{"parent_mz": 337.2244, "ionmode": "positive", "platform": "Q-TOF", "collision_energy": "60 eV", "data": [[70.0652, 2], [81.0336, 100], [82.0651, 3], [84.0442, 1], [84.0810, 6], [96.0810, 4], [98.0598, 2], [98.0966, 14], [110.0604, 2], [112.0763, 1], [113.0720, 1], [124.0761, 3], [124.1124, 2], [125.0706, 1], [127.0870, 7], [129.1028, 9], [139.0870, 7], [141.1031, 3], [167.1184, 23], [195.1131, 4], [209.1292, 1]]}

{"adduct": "[M+H]+", "formula": "C17H28N4O3", "smiles": "CCN(Cc1ccoc1)C(=O)NCCCN1CCCC(C(N)=O)C1"}
